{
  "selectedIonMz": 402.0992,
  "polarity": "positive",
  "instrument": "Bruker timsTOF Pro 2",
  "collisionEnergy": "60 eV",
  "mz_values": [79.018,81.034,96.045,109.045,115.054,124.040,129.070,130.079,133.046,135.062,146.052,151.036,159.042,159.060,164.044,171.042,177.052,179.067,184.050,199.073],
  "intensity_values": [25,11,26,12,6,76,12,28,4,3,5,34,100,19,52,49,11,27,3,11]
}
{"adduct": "[M+H]+", "formula": "C18H18F3NO4S", "smiles": "C(=O)(NC1(c2cccc(C(F)(F)F)c2)CCC1)c1ccc(CS(C)(=O)=O)o1"}
